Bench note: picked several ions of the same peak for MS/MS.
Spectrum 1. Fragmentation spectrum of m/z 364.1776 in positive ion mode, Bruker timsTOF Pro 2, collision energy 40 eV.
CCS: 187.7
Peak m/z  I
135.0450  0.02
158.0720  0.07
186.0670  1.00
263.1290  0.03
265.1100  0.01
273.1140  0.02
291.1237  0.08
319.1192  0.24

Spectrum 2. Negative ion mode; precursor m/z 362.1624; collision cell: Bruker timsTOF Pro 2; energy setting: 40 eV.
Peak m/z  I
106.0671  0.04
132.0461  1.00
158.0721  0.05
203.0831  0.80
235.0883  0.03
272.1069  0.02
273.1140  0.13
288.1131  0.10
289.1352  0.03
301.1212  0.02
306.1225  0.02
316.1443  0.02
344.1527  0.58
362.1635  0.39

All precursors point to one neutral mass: 363.1703 from 364.1776 as [M+H]+; 363.1697 from 362.1624 as [M-H]-.
formula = C20H21N5O2
fragments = from the [M-H]- precursor, 344.1527 C20H18N5O-, 273.1140 C17H13N4-, 203.0831 C11H11N2O2-, 158.0721 C9H8N3-, 132.0461 C8H6NO-
smiles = CCNC(=O)c1ccc(C)c(NC(=O)c2ccc(-c3ncn(C)n3)cc2)c1
